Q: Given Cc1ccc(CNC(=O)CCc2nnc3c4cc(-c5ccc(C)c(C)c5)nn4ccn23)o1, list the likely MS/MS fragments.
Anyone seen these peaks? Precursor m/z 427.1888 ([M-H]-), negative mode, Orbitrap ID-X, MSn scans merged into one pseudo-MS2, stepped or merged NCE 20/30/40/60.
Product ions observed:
[427.188 : 50 "C24H23N6O2-"; 316.120 : 39 "C18H14N5O-"; 262.109 : 30 "C15H12N5-"; 110.061 : 100 "C6H8NO-"; 92.051 : 20 "C6H6N-"; 83.050 : 28 "C5H7O-"; 68.050 : 43 "C4H6N-"; 66.035 : 22 "C4H4N-"]
